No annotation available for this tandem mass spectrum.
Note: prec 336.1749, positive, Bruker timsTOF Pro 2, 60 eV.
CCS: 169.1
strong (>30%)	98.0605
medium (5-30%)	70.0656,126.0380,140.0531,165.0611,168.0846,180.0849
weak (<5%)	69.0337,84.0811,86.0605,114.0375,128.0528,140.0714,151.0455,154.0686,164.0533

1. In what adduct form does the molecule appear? [M+H]+
2. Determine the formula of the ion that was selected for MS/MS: C17H26N3O2S+
3. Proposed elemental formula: C17H25N3O2S
4. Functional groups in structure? amide, lactam, piperidine, thiazole
5. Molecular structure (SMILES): c1(C)nc(C2CCCN(C(=O)CCN3CCCC3=O)C2)sc1C
